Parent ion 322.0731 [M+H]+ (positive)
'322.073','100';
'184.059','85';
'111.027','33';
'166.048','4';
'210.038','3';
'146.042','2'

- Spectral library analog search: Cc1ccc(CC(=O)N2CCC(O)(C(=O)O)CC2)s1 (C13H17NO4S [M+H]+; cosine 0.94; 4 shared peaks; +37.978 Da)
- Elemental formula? C13H14F3NO3S
- Main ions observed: 166.048 C6H7F3NO+, 111.027 C6H7S+
- Groups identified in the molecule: carboxylic acid, amide, pyrrolidine, thiophene, trifluoromethyl
- Translate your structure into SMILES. Cc1ccc(CC(=O)N2CCC(C(=O)O)(C(F)(F)F)C2)s1
- Which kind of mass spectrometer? Bruker timsTOF Pro 2
- Energy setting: 20 eV
- CCS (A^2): 164.9
